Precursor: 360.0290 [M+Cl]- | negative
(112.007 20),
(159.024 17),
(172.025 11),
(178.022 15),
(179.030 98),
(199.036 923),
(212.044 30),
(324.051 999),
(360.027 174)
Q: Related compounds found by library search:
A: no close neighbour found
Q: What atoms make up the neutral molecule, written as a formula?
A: C15H11ClF3N3
Q: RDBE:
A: 10
Q: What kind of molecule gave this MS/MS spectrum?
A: Organoheterocyclic compounds / Benzimidazoles
Q: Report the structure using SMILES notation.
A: Nc1nc2cc(C(F)(F)F)ccc2n1Cc1ccc(Cl)cc1
Q: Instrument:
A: Orbitrap ID-X, MSn scans merged into one pseudo-MS2
Q: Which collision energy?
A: NCE 15/20/40/60 merged
